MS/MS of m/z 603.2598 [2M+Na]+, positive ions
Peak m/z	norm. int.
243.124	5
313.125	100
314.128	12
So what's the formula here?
C12H17F3N4O
Elemental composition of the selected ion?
C24H34F6N8NaO2+
IHD?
5
MS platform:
Bruker timsTOF Pro 2
CE:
20/40/60 eV combined
Collision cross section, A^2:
250.9
